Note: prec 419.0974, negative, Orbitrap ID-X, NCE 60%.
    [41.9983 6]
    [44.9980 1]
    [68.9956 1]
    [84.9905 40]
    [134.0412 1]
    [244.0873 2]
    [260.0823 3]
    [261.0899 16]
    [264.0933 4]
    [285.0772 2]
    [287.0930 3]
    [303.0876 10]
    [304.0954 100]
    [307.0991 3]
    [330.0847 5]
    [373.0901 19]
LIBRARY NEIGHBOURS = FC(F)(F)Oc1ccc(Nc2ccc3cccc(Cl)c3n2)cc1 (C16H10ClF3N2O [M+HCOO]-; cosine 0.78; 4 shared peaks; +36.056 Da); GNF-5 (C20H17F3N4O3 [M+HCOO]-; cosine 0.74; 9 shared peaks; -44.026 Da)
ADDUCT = [M+HCOO]-
CANDIDATE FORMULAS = C18H13F3N4O2 (+0.4 ppm), C13H27O6PS2 (+1.4 ppm), C15H22F4O2S2 (-1.4 ppm), C21H12F2N4O (+3.4 ppm); 73 CHNOPSFCl formulas within 5 ppm
FORMULA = C18H13F3N4O2
NEUTRAL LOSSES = CH2O2 (formic acid from the adduct) to 373.0901
DIAGNOSTIC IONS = 41.9983 = cyanate
CLASS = Diazines / Pyrimidines and pyrimidine derivatives
GROUPS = amide; aniline nitrogen; benzene ring; pyrimidine; trifluoromethyl
SMILES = NC(=O)c1cccc(-c2cc(Nc3ccc(OC(F)(F)F)cc3)ncn2)c1
NAME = GNF-2
